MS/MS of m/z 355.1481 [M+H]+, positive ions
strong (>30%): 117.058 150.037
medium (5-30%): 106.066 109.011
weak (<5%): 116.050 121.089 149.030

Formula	C20H22N2O2S
Rdbe	11
Groups	amide, lactam, thioether, benzene ring
Smiles	CCN(C(=O)CN1C(=O)CSc2ccccc21)c1cc(C)ccc1C
Instrument	Bruker timsTOF Pro 2
Collision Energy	60 eV
Ccs	175.6
